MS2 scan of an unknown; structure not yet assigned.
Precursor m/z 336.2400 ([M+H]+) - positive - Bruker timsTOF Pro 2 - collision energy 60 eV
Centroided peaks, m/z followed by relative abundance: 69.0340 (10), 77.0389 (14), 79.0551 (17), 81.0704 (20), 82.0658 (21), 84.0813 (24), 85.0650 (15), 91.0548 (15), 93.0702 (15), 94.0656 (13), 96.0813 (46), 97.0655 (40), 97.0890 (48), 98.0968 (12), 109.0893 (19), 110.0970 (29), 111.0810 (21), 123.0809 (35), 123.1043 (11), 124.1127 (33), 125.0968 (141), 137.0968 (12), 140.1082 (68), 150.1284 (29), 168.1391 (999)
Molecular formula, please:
C17H29N5O2
Predicted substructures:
tertiary amine; piperidine
Which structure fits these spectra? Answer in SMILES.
C1CCC2(CCCN(Cc3nnnn3CC3CCOCC3)C2)OC1
Compound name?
8-({1-[(oxan-4-yl)methyl]-1H-1,2,3,4-tetrazol-5-yl}methyl)-1-oxa-8-azaspiro[5.5]undecane
